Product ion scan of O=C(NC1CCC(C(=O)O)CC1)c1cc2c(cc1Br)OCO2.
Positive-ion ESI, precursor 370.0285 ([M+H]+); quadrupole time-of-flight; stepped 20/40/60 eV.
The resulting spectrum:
- >30%: 226.9347 [C8H4BrO3+]
- 5-30%: 370.0292 [C15H17BrNO5+]; 198.9397 [C7H4BrO2+]; 142.9498 [C5H4Br+]
- <5%: 243.9614 [C8H7BrNO3+]; 122.0363 [C7H6O2+]; 121.0292 [C7H5O2+]
